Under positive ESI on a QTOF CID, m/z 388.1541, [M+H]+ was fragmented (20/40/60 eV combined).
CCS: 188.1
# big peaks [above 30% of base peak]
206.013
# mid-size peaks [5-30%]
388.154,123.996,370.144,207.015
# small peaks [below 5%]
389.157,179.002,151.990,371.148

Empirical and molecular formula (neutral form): C19H22ClN5O2
Any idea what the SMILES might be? O=C(c1cc(Cl)ccc1-n1cncn1)N1CCCC(C(=O)N2CCCC2)C1
